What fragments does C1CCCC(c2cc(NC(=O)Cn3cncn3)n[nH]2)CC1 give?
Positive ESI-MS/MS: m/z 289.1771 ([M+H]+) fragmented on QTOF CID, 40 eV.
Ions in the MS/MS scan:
# major (30-100%)
220.1450 [C12H18N3O+] 190.1344 [C11H16N3+] 192.1499 [C11H18N3+] 124.0509 [C5H6N3O+] 180.1500 [C10H18N3+] 96.0560 [C4H6N3+]
# moderate (5-30%)
84.0557 [C3H6N3+] 97.1017 [C7H13+] 82.0402 [C3H4N3+] 206.1293 [C11H16N3O+] 135.0791 134.0710 [C7H8N3+]
